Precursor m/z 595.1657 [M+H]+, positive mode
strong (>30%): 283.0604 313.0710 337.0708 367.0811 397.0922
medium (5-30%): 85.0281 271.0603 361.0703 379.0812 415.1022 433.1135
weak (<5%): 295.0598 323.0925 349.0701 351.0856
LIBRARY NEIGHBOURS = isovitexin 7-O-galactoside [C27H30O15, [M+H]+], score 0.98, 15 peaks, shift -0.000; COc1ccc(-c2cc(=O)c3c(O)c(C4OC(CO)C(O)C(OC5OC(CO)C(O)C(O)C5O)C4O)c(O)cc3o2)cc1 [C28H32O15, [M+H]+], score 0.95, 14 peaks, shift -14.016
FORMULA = C27H30O15
FRAGMENTS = 433.1135 C21H21O10+, 415.1022 C21H19O9+, 397.0922 C21H17O8+, 379.0812 C21H15O7+, 367.0811 C20H15O7+, 337.0708 C19H13O6+, 313.0710 C17H13O6+, 283.0604 C16H11O5+
CLASS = Flavonoids
NP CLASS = Shikimates and Phenylpropanoids > Flavonoids > Flavones
NAME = Meloside A
SMILES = O=c1cc(-c2ccc(O)cc2)oc2cc(O)c(C3OC(CO)C(O)C(O)C3OC3OC(CO)C(O)C(O)C3O)c(O)c12
INSTRUMENT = Orbitrap ID-X
COLLISION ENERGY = NCE 30%
